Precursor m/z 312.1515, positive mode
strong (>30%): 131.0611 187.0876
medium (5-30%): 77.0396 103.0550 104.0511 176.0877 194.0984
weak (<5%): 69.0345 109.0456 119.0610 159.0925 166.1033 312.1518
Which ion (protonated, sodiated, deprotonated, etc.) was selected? [M+H]+
Determine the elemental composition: C18H18FN3O
Can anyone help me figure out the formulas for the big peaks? 194.0984 C11H13FNO+; 187.0876 C11H11N2O+; 176.0877 C11H11FN+; 109.0456 C7H6F+; 69.0345 C4H5O+
If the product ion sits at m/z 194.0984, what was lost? C7H6N2
Structure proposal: Cc1ccc(F)cc1NC(=O)C(C)Cn1ncc2ccccc21
Proper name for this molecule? N-(5-fluoro-2-methylphenyl)-3-(1H-indazol-1-yl)-2-methylpropanamide
Which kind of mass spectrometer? Bruker timsTOF Pro 2
CE: 20/40/60 eV combined
Collision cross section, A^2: 176.1
